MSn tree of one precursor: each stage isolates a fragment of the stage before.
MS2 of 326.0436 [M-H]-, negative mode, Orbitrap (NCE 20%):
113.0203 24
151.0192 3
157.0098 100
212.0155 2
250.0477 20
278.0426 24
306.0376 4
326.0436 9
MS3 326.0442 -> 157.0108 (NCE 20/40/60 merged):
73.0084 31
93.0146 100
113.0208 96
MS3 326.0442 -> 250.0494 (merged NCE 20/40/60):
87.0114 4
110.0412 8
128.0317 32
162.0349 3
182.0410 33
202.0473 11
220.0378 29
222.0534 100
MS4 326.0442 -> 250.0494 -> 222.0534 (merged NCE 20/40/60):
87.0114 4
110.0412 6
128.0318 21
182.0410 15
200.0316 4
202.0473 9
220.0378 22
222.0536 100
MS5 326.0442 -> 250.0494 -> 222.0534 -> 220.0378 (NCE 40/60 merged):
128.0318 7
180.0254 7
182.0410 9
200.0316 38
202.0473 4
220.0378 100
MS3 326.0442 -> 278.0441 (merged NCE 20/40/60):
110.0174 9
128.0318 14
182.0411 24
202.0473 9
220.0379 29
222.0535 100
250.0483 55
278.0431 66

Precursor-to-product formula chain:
C15H8F4NO3- -(C8H5F2NO)-> C7H3F2O2-
Formula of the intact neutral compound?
C15H9F4NO3
Write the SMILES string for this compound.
O=C(COC(=O)c1ccc(F)cc1F)Nc1cc(F)cc(F)c1
